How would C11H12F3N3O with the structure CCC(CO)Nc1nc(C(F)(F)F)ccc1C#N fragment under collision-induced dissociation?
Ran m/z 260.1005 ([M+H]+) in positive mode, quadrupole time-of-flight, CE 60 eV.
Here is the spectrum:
91.0300 / 60, 103.0301 / 18, 118.0409 / 100
126.0156 / 24, 130.0408 / 10, 141.0265 / 28
153.0263 / 12, 168.0372 / 20
Ion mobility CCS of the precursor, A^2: 150.7
